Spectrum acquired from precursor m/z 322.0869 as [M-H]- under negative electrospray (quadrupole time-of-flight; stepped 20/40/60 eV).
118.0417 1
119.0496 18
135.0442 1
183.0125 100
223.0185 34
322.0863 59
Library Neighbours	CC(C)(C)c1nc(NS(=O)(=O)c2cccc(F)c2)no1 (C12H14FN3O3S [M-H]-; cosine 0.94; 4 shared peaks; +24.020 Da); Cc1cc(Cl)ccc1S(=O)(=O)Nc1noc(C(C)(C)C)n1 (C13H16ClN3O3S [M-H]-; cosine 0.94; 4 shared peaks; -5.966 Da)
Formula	C14H17N3O4S
Precursor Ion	C14H16N3O4S-
Smiles	CC(C)(C)c1nc(NS(=O)(=O)c2ccc3c(c2)CCO3)no1
